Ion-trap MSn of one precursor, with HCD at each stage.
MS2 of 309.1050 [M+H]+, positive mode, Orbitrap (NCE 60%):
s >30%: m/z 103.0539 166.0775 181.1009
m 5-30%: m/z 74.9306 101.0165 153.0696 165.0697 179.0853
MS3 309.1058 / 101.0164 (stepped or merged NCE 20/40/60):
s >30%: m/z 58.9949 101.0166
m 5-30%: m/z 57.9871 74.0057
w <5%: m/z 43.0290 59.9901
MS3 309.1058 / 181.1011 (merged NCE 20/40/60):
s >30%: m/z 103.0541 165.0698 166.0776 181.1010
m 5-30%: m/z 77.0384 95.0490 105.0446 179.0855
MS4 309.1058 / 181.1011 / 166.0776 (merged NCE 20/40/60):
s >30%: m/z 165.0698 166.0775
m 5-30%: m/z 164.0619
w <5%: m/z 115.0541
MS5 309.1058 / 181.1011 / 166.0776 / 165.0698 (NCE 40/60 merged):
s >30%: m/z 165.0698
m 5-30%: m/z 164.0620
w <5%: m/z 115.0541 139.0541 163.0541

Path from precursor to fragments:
C18H17N2OS+, minus C15H12O gives C3H5N2S+
C18H17N2OS+, minus C4H4N2OS gives C14H13+, minus CH3 gives C13H10+, minus H gives C13H9+
Question: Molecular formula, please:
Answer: C18H16N2OS
Question: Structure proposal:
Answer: CC(C(=O)Nc1nccs1)(c1ccccc1)c1ccccc1
